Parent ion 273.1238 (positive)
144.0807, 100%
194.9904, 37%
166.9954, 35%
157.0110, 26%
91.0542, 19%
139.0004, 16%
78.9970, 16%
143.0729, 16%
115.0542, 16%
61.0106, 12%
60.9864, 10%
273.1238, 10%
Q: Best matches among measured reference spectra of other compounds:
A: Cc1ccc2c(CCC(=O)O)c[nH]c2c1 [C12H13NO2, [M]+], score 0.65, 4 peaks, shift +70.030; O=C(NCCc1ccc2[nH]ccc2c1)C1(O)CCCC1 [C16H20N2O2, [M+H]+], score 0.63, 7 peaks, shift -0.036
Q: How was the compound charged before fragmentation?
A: [M+H-H2O]+
Q: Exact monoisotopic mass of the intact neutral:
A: 290.1267
Q: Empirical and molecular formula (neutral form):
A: C15H18N2O4
Q: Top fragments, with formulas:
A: 144.0807 C10H10N+; 143.0729 C10H9N+; 115.0542 C9H7+
Q: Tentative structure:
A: Cc1cc2ccccc2n1CC(=O)NC(CCO)C(=O)O
Q: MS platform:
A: Orbitrap ID-X, MSn scans merged into one pseudo-MS2
Q: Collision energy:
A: NCE 20/30/40/60 merged
